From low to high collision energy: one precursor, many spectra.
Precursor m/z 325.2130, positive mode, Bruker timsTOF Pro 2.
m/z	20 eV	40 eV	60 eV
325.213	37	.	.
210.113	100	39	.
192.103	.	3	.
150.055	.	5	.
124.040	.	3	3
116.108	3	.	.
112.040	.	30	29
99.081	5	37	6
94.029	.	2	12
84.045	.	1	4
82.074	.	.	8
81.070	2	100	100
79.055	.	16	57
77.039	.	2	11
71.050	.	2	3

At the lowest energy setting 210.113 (C11H16NO3+) is the base peak; at the highest, 81.070 (C6H9+) is.
{"adduct": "[M+H]+", "formula": "C17H28N2O4", "name": "(1R,2S)-N1,N2-bis(oxepan-4-yl)cyclopropane-1,2-dicarboxamide", "smiles": "O=C(NC1CCCOCC1)C1CC1C(=O)NC1CCCOCC1"}
